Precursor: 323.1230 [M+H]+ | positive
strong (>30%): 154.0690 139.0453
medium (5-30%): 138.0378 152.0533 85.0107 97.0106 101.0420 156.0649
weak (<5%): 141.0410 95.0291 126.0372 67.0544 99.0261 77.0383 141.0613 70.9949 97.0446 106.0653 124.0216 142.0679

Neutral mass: 322.1151. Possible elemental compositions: C16H19FN2O2S (+1.9 ppm), C19H18N2OS (+5.4 ppm), C17H20FO3P (+7.2 ppm); 57 CHNOPSFCl formulas within 10 ppm. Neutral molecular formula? C16H19FN2O2S. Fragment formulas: 154.0690 C8H12NS+; 152.0533 C8H10NS+; 139.0453 C7H9NS+; 97.0106 C5H5S+; 95.0291 C6H4F+. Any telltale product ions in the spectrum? 77.0383 = phenyl. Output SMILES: CCc1nc(CCNC(=O)COc2ccccc2F)sc1C. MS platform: Bruker timsTOF Pro 2. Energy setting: 60 eV. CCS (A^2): 176.1.
